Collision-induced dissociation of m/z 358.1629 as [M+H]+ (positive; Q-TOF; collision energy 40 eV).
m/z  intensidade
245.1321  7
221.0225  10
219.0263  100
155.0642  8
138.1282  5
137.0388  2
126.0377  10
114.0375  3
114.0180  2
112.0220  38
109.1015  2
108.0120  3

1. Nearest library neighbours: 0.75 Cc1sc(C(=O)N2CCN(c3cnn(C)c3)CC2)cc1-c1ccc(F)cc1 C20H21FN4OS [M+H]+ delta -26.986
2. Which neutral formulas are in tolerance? C10H25Cl2N9O (-0.8 ppm), C15H32ClNO2S2 (-1.9 ppm), C16H27N3O2S2 (+3.2 ppm); 58 CHNOPSFCl formulas within 10 ppm
3. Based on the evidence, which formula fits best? C16H27N3O2S2
4. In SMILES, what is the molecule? C1CCCC2CN(S(=O)(=O)N(C)CCc3ncc(C)s3)CCC12
5. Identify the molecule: N-methyl-N-[2-(5-methyl-1,3-thiazol-2-yl)ethyl]-decahydroisoquinoline-2-sulfonamide
